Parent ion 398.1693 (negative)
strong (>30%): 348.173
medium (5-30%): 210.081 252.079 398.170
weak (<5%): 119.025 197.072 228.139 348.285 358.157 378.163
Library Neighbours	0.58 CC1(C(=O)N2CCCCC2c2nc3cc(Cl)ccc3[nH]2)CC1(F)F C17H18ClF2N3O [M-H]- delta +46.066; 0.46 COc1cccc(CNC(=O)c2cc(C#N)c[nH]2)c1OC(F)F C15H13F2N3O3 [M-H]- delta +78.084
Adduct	[M-H]-
Formula	C22H23F2N3O2
Smiles	O=C(Nc1ccncc1)c1ccc(CNC(=O)C2CCCC3(C2)CC3(F)F)cc1
Instrument	Bruker timsTOF Pro 2
Collision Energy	40 eV
Ccs	212.6
